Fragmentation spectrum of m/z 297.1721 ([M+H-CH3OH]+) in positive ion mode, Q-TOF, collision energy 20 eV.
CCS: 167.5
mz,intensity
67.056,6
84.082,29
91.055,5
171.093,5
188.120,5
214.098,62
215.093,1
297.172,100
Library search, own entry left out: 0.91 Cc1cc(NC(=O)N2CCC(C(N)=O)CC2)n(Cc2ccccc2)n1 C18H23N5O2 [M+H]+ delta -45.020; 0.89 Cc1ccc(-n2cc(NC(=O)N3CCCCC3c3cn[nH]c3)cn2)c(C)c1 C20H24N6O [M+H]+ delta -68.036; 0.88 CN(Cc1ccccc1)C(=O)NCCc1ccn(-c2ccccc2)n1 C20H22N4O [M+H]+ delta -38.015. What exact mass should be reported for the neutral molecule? 328.1899. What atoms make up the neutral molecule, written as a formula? C18H24N4O2. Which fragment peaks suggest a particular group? 91.055 = benzyl/tropylium. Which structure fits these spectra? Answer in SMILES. COC1CCC(NC(=O)NCCc2ccc(-n3cccn3)cc2)C1.
